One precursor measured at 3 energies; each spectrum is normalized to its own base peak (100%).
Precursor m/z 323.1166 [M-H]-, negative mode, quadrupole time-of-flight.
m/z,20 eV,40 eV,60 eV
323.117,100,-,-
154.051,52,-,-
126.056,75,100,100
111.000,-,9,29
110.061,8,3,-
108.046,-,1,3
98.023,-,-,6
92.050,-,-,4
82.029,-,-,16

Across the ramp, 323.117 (C16H20ClN2O3-) is the base peak at the low end and 126.056 (C6H8NO2-) at the high end.
Label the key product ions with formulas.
154.051 C7H8NO3-, 126.056 C6H8NO2-, 111.000 C6H4Cl-, 82.029 C4H4NO-
Molecular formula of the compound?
C16H21ClN2O3
What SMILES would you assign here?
CC(c1ccc(Cl)cc1)N(C)C(=O)CN1CCCC1C(=O)O
